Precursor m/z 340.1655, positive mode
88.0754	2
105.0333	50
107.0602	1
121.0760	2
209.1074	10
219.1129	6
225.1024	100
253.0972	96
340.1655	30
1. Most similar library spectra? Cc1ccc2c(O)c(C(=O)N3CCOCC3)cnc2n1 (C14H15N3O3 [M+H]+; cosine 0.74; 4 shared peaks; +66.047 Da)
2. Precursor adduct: [M+H]+
3. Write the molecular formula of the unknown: C19H21N3O3
4. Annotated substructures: amide; benzene ring; pyridine
5. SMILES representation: c1cncc(CC(NC(=O)c2ccccc2)C(=O)NC2CCOC2)c1
6. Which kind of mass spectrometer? Orbitrap ID-X
7. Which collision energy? NCE 20
